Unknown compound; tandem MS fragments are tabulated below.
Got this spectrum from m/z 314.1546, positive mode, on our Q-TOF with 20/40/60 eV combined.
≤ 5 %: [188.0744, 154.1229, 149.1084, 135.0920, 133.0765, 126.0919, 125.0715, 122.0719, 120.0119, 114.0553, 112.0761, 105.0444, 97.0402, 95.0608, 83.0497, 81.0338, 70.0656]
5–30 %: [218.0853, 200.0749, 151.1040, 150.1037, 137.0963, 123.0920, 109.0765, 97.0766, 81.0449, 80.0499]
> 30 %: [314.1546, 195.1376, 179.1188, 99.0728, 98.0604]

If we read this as [M+H]+, the neutral should be 314.1546 - 1.0073 = 313.1473 Da.
The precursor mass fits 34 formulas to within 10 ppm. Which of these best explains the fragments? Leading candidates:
C9H18F3N7O2 -0.3 ppm, 71%
C12H17F2N7O +3.4 ppm, 85%
C14H23N3O3S +4.2 ppm, 86%
C8H24N7O2PS +7.5 ppm, 72%
C11H19N7O4 -8.1 ppm, 76%
No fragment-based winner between C14H23N3O3S and C12H17F2N7O; C14H23N3O3S is assigned (+4.2 ppm, RDBE 5).
Candidate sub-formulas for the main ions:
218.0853 C9H16NO3S+, loss of C5H8N2
179.1188 C10H15N2O+, loss of C4H9NO2S
109.0765 C6H9N2+, loss of C8H15NO3S
98.0604 C5H8NO+, loss of C9H16N2O2S
97.0766 C5H9N2+, loss of C9H15NO3S
Annotated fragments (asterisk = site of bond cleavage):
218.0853 *C1OCCCC1NS(=O)(=O)CCC=C
179.1188 *C1CCCOC1c1cnn(CC)c1
109.0765 *C(*)c1cnn(CC)c1
98.0604 *NC1CCCOC1*
Conclusion: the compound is C=CCCS(=O)(=O)NC1CCCOC1c1cnn(CC)c1, formula C14H23N3O3S.
This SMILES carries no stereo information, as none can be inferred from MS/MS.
